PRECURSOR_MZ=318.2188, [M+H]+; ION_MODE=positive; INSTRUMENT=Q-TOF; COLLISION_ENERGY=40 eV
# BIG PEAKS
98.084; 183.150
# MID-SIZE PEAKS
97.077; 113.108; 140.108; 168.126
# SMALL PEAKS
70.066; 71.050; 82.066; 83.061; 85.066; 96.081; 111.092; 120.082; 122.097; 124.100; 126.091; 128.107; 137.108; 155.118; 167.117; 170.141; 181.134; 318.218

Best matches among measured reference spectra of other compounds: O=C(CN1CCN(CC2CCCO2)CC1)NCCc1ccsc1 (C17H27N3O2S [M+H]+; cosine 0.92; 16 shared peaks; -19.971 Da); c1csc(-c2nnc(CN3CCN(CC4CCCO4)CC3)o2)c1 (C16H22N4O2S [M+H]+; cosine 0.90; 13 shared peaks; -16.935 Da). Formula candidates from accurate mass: C15H28FN3O3 (+0.2 ppm), C18H27N3O2 (+3.8 ppm), C13H25F2N7 (-7.7 ppm), C13H27F4N3O (+7.9 ppm); 13 CHNOPSFCl formulas within 10 ppm. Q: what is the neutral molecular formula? C18H27N3O2. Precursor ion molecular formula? C18H28N3O2+. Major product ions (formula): 183.150 C10H19N2O+; 168.126 C9H16N2O+; 113.108 C6H13N2+; 98.084 C5H10N2+; 97.077 C5H9N2+. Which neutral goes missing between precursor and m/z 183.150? C8H9NO. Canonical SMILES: Cc1ccc(NC(=O)CN2CCN(CC3CCCO3)CC2)cc1.
